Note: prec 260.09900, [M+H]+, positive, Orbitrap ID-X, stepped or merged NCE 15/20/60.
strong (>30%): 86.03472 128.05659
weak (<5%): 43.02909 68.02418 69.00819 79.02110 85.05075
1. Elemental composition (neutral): C8H13N5O5
2. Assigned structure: Nc1nc(N)nc(=O)n1C1OC(CO)C(O)C1O
3. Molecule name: 6-Amino-5-azacytidine
